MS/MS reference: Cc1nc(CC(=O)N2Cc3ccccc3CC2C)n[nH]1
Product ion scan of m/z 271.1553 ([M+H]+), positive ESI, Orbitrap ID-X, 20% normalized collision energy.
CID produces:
[271.155,1.00] (C15H19N4O+)
[148.112,0.55] (C10H14N+)
[131.085,0.06] (C10H11+)
[114.066,0.05]
